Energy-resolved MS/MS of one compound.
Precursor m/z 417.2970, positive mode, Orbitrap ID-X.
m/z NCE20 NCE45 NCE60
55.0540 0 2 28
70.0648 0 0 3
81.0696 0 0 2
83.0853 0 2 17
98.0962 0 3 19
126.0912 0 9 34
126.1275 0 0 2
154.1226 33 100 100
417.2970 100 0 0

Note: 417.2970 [C22H37N6O2+] is the top peak at low CE, replaced by 154.1226 [C9H16NO+] once the energy is high.
Adduct	[M+H]+
Fragments	154.1226 C9H16NO+; 126.0912 C7H12NO+; 98.0962 C6H12N+; 83.0853 C6H11+; 55.0540 C4H7+
Formula	C22H36N6O2
Name	1-{4-[3-(azepan-1-yl)-3-oxopropyl]-5-cyclopentyl-4H-1,2,4-triazol-3-yl}piperidine-4-carboxamide
Smiles	NC(=O)C1CCN(c2nnc(C3CCCC3)n2CCC(=O)N2CCCCCC2)CC1
